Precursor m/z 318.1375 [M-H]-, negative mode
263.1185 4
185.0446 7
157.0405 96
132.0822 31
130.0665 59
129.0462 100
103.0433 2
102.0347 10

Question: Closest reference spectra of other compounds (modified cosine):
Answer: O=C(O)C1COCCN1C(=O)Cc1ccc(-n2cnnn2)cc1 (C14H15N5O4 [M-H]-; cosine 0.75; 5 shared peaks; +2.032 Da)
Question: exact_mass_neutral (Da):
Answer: 319.1433
Question: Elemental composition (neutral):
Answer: C18H17N5O
Question: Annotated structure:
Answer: Cc1cccc2c1N(C(=O)Cc1ccc(-n3cnnn3)cc1)CC2
Question: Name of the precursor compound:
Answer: 1-(7-methyl-2,3-dihydro-1H-indol-1-yl)-2-[4-(1H-1,2,3,4-tetrazol-1-yl)phenyl]ethan-1-one
Question: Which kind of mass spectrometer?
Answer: Bruker timsTOF Pro 2
Question: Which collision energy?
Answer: stepped 20/40/60 eV
Question: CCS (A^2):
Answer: 182.7
